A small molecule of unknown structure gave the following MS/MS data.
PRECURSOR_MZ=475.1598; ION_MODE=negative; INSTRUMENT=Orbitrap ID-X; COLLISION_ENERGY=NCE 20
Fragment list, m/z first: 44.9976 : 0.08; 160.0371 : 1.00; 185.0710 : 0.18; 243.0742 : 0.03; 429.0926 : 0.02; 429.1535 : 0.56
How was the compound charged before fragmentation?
[M+HCOO]-
What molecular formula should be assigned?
C22H21F3N4O2
Q: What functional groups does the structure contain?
urea; benzene ring; trifluoromethyl
Structure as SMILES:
Cc1ccc(-c2ccc(=O)n(CCCNC(=O)Nc3cccc(C(F)(F)F)c3)n2)cc1
